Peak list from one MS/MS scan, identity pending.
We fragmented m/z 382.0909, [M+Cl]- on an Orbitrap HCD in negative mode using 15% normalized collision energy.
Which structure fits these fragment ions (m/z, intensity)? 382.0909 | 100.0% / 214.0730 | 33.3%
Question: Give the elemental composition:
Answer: C15H17N5O5
Question: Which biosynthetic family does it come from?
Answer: Alkaloids > Pseudoalkaloids
Question: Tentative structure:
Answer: n1(C2OC(CO)C(O)C2O)cnc2c(NCc3ccco3)ncnc21
Question: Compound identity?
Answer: Kinetin riboside
Question: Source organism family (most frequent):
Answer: Arecaceae
